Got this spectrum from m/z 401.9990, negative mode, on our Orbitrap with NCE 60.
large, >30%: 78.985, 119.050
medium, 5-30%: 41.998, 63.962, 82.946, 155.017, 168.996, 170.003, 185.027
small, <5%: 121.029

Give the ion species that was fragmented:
[M+HCOO]-
What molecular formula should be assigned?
C12H14Cl2FNO4S
Best-matching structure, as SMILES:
O=S(C)(=O)c1ccc(C(O)C(CF)NC(=O)C(Cl)Cl)cc1
What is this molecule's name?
Florfenicol
